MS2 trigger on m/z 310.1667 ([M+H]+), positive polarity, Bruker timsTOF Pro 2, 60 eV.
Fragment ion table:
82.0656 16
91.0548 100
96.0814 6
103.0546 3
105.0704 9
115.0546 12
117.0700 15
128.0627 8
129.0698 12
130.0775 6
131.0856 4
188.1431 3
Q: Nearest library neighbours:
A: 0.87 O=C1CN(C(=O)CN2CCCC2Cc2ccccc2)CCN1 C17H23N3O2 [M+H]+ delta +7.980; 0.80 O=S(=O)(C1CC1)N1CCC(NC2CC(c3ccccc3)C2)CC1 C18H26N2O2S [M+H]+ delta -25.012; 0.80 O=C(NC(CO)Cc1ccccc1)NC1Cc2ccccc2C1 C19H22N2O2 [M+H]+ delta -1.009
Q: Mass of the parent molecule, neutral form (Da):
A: 309.1590
Q: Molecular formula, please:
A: C17H19N5O
Q: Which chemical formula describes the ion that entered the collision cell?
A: C17H20N5O+
Q: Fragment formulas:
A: 129.0698 C10H9+, 117.0700 C9H9+, 115.0546 C9H7+, 91.0548 C7H7+, 82.0656 C5H8N+
Q: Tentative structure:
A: N#Cc1ncn(CC(=O)N2CCC(Cc3ccccc3)CC2)n1
Q: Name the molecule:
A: 1-[2-(4-benzylpiperidin-1-yl)-2-oxoethyl]-1H-1,2,4-triazole-3-carbonitrile
